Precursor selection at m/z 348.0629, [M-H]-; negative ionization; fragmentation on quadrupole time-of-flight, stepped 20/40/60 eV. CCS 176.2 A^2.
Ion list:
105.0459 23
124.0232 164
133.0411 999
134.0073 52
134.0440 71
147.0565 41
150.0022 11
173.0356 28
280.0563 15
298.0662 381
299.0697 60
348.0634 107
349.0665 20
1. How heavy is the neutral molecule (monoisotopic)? 349.0697
2. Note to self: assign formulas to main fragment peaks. 298.0662 C15H12N3O2S-, 134.0073 C7H4NS-, 133.0411 C7H5N2O-
3. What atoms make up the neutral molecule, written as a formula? C16H13F2N3O2S
4. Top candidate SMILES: Cc1ccn(CC(=O)Nc2ccccc2SC(F)F)c(=O)c1C#N
5. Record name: 2-(3-cyano-4-methyl-2-oxo-1,2-dihydropyridin-1-yl)-N-{2-[(difluoromethyl)sulfanyl]phenyl}acetamide
